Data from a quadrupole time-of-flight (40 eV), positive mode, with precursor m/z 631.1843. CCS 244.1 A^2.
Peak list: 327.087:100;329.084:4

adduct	[2M+Na]+
formula	C16H17ClN2O2
